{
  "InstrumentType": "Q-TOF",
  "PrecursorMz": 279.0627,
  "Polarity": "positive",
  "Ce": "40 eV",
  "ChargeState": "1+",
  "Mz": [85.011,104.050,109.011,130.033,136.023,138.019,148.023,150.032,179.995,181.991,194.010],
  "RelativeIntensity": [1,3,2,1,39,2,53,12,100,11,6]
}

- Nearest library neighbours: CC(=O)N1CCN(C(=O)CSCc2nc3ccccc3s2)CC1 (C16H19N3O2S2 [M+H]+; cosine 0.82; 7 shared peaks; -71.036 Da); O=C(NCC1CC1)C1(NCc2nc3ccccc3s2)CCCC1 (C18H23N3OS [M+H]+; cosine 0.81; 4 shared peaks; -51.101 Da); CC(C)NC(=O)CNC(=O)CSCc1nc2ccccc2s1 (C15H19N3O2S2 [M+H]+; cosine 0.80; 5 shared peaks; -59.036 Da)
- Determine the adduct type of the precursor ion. [M+H]+
- Neutral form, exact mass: 278.0548
- Formula: C13H14N2OS2
- Interpreted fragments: 194.010 C9H8NS2+, 179.995 C8H6NS2+, 148.023 C8H6NS+, 136.023 C7H6NS+
- What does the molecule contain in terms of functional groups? amide; thioether; benzene ring; thiazole
- Propose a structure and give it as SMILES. c1ccc2sc(CSCC(=O)NCC=C)nc2c1
